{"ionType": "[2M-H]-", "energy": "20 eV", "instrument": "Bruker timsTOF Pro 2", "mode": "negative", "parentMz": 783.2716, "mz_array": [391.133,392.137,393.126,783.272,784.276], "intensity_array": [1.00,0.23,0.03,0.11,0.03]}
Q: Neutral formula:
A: C19H24N2O5S
Q: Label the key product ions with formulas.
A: 391.133 C19H23N2O5S-
